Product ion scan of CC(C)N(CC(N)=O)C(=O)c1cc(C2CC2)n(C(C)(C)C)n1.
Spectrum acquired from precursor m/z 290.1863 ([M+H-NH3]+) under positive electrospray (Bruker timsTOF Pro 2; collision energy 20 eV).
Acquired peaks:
<x>234.1215 206.1307 191.1191 135.0560</x>
<RelativeIntensity>12.2 100.0 29.5 40.1</RelativeIntensity>
<label>"" "C11H16N3O+" "C11H15N2O+" "C7H7N2O+"</label>
Collision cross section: 176.3
